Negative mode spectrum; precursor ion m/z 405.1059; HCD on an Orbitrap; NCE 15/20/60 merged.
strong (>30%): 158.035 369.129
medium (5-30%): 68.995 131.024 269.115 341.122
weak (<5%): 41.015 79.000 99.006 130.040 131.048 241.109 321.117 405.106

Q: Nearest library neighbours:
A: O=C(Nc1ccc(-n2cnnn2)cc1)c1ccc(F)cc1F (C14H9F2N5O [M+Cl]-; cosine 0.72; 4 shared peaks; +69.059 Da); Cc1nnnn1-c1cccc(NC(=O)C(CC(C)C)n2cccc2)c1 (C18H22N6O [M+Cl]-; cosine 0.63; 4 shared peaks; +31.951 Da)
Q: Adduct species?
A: [M+Cl]-
Q: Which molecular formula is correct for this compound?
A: C15H17F3N6O2
Q: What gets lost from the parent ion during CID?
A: ClH (hydrogen chloride) to 369.129
Q: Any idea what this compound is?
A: N-[4-(1H-1,2,3,4-tetrazol-1-yl)phenyl]-3-(2,2,2-trifluoroethoxy)piperidine-1-carboxamide
Q: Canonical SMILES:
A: O=C(Nc1ccc(-n2cnnn2)cc1)N1CCCC(OCC(F)(F)F)C1
